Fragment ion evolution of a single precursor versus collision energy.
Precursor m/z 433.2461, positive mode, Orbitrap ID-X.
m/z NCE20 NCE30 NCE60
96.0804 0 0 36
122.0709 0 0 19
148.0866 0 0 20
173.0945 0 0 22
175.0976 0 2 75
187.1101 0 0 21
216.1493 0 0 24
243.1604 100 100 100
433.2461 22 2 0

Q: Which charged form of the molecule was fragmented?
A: [M+H]+
Q: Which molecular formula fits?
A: C23H28N8O
Q: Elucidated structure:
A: Cc1cc(N2CCC(COc3cc(-n4nc(C)cc4C)ncn3)CC2)n2nc(C)cc2n1
